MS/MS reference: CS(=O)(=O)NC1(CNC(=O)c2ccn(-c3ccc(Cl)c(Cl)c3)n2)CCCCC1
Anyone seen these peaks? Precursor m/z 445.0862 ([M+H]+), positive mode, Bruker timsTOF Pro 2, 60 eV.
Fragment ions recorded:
peak 95.0860 / 0.08 "C7H11+", peak 176.0143 / 0.23, peak 238.9781 / 1.00 "C10H5Cl2N2O+"
CCS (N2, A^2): 205.5
